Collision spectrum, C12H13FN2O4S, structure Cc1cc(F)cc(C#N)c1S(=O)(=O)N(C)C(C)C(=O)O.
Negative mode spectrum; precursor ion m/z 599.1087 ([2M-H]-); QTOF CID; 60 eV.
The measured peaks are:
# HIGH (> 30 %)
134.041 [C8H5FN-]
# MID (5–30 %)
150.036 163.068
# LOW (≤ 5 %)
164.072
